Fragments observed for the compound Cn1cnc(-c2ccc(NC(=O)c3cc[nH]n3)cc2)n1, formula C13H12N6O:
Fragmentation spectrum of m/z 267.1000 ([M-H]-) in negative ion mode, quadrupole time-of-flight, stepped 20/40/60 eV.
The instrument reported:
m/z (Th),Abundance [%],assignment
67.0307,13.1,C3H3N2-
130.0536,3.0,
131.0518,2.7,
158.0600,38.6,
182.0599,10.4,
197.0833,31.4,
267.1007,100.0,C13H11N6O-
CCS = 168.3
